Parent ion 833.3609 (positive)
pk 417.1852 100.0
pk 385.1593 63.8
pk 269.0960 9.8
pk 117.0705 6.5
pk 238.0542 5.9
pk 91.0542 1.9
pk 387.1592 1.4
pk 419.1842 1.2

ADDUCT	[2M+H]+
FORMULA	C22H28N2O4S
FRAGMENTS	238.0542 C11H12NO3S+, 117.0705 C9H9+
RDBE	10
SMILES	COCC(Cc1ccccc1)N(C)C(=O)c1cccc(S(=O)(=O)N2CCCC2)c1
NAME	N-(1-methoxy-3-phenylpropan-2-yl)-N-methyl-3-(pyrrolidine-1-sulfonyl)benzamide
INSTRUMENT	Bruker timsTOF Pro 2
COLLISION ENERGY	20/40/60 eV combined
CCS	271.4
